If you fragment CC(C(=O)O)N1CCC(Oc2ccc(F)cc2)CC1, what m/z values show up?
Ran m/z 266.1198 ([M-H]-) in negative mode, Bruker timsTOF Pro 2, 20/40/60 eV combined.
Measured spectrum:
s, over 30% | 111.0254
m, 5 to 30% | 91.0186, 154.0869
